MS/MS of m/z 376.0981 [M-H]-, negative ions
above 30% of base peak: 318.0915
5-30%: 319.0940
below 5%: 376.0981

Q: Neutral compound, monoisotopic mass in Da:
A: 377.1045
Q: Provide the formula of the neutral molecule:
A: C17H19N3O5S
Q: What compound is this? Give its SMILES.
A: Cn1nccc1C1=CCN(S(=O)(=O)c2ccc(OCC(=O)O)cc2)CC1
Q: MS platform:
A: Bruker timsTOF Pro 2
Q: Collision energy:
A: 20 eV
Q: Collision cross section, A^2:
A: 204.6
